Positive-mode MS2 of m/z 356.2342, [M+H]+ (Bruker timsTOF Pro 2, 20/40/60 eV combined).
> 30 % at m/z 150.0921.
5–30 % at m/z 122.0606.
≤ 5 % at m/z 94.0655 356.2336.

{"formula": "C21H29N3O2", "fragments": "150.0921 C9H12NO+; 122.0606 C7H8NO+", "smiles": "CCN1CC(CN(C)C(=O)c2cc(C)n(CC)c2C)Oc2ccccc21"}
